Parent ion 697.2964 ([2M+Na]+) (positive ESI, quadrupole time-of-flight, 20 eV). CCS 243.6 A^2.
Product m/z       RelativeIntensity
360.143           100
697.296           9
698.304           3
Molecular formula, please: C17H23NO6.
